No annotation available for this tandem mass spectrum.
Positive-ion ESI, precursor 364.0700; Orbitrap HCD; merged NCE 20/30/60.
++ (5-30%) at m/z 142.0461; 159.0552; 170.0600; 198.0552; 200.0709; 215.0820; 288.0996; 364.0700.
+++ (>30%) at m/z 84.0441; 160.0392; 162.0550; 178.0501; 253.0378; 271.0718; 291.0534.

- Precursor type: [M+H]+
- What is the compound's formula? C16H14ClN3O5
- Translate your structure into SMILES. O=C(CCl)NCc1cccc2c1C(=O)N(C1CCC(=O)NC1=O)C2=O
- Compound: TNF-alpha-IN-1
